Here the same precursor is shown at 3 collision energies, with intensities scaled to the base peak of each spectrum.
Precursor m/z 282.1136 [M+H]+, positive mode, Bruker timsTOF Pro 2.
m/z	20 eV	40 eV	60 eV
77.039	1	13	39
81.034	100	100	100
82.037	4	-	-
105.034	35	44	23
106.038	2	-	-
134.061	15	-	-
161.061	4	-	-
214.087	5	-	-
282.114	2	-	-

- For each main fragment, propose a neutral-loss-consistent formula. 134.061 C8H8NO+; 105.034 C7H5O+; 81.034 C5H5O+; 77.039 C6H5+
- State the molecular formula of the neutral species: C17H15NO3
- Suggested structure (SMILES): c1ccoc1CN(Cc1ccco1)C(=O)c1ccccc1
- Proposed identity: N,N-bis[(furan-2-yl)methyl]benzamide
